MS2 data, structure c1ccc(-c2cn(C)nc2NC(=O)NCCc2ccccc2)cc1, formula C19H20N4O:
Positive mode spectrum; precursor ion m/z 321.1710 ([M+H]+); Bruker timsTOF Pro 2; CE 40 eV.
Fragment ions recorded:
high	105.0703
mid	79.0542; 103.0545; 130.0656; 157.0765; 174.1033; 182.0716; 200.0826
low	77.0386; 117.0574; 132.0795; 133.0773; 155.0609; 158.0607
